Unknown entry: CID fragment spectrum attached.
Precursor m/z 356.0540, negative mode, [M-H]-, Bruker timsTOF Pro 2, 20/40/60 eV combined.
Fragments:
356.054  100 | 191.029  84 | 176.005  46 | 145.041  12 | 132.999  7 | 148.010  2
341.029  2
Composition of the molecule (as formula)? C17H15N3O2S2. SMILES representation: COc1cccc(-c2nsc(NC(=O)c3ccccc3SC)n2)c1. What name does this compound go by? N-[3-(3-methoxyphenyl)-1,2,4-thiadiazol-5-yl]-2-(methylsulfanyl)benzamide.
